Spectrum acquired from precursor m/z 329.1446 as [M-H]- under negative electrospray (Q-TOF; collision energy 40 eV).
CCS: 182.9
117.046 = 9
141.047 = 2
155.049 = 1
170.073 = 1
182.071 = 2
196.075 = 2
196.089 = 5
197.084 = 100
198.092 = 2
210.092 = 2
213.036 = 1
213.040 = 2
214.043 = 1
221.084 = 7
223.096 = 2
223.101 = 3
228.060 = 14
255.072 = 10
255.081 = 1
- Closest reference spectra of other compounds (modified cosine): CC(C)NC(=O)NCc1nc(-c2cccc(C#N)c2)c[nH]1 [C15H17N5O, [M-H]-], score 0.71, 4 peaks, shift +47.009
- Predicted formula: C17H22N4OS
- Write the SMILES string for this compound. Cc1cc2nc(NCCS(=O)C(C)(C)C)c3ccccc3n2n1
- Which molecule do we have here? 2-methyl-N-[2-(2-methylpropane-2-sulfinyl)ethyl]pyrazolo[1,5-a]quinazolin-5-amine
